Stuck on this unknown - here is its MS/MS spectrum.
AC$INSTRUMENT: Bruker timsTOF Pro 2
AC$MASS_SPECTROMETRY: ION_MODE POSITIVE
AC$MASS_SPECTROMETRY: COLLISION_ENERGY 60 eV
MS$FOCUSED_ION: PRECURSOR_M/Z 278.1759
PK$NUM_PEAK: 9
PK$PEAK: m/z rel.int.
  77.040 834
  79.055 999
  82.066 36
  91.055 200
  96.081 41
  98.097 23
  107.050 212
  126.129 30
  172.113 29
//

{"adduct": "[M+H]+", "formula": "C16H23NO3", "smiles": "c1ccc(C(C(=O)O)N2CCC(CO)(CCC)C2)cc1"}
